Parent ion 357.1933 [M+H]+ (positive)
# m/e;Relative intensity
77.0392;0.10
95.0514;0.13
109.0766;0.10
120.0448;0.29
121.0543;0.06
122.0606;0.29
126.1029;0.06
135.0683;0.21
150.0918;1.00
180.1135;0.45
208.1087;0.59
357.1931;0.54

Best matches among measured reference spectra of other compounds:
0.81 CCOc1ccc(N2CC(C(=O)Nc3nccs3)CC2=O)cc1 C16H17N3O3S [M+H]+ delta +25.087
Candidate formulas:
C19H24N4O3 (+3.3 ppm), C13H25N8O2P (+6.2 ppm), C16H30F2O4S (+7.7 ppm); 49 CHNOPSFCl formulas within 10 ppm
MolecularFormula:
C19H24N4O3
Annotated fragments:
208.1087 C10H14N3O2+; 180.1135 C9H14N3O+; 150.0918 C9H12NO+; 122.0606 C7H8NO+; 120.0448 C7H6NO+
Which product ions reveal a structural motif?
77.0392 = phenyl
Write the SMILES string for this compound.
CCOc1ccccc1N1CC(C(=O)Nc2c(C)nn(C)c2C)CC1=O
Which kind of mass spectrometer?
Bruker timsTOF Pro 2
Which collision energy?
20/40/60 eV combined
CCS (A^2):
185.7
